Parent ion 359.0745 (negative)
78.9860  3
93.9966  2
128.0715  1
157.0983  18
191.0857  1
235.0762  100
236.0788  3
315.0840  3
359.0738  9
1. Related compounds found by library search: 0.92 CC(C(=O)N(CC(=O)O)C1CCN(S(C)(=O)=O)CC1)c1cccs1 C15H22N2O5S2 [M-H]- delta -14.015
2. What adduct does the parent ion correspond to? [M-H]-
3. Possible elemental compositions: C14H20N2O5S2 (+1.1 ppm), C16H22Cl2N2OS (-3.4 ppm), C14H23ClF2O2S2 (+6.0 ppm), C20H15F3OS (+6.1 ppm), C9H18ClFN6O4S (+9.7 ppm); 133 CHNOPSFCl formulas within 10 ppm
4. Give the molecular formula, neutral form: C14H20N2O5S2
5. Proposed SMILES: C1CC(N(CC(=O)O)C(=O)Cc2cccs2)CCN1S(C)(=O)=O
6. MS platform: Bruker timsTOF Pro 2
7. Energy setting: 20/40/60 eV combined
8. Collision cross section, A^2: 181.4
